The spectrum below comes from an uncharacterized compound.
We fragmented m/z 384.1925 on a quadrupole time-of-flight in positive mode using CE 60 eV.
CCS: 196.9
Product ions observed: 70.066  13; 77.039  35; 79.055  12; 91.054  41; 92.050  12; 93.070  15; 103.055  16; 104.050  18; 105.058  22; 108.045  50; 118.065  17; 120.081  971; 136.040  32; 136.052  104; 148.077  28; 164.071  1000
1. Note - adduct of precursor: [M+H]+
2. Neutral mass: 383.1845
3. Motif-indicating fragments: 77.039 = phenyl
4. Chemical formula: C21H25N3O4
5. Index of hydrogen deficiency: 11
6. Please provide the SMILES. CCN(CC(=O)Nc1ccc2c(c1)OCCO2)CC(=O)N(C)c1ccccc1
